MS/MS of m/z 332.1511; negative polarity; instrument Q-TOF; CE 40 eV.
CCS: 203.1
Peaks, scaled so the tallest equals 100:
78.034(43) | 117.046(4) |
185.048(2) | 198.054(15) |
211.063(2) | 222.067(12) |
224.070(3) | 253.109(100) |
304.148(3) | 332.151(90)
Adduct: [M-H]-
Candidate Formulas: C19H19N5O (-1.8 ppm), C8H25Cl2N9O (+7.4 ppm), C16H22F3NO3 (+9.6 ppm); 34 CHNOPSFCl formulas within 10 ppm
Formula: C19H19N5O
Fragments: 253.109 C14H13N4O-; 198.054 C10H6N4O-; 78.034 C5H4N-
Groups: amide; benzene ring; pyridine
Smiles: O=C(Nc1ccc(-c2nnc3n2CCCCC3)cc1)c1cccnc1
